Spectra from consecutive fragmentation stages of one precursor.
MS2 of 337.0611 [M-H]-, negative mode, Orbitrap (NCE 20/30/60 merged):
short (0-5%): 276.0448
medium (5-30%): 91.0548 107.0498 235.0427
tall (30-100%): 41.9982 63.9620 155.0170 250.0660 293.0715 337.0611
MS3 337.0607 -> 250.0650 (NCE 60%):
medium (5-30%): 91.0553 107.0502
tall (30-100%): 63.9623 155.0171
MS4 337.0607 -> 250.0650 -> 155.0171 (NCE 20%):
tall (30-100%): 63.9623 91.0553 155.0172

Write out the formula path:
C13H13N4O5S- -(C2HNO3)-> C11H12N3O2S- -(C4H5N3)-> C7H7O2S-
Molecular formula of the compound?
C13H14N4O5S
Elucidated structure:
Cc1cc(S(=O)(=O)Nc2cnn(CC(N)=O)c2)ccc1C(=O)O
Record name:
4-{[1-(carbamoylmethyl)-1H-pyrazol-4-yl]sulfamoyl}-2-methylbenzoic acid
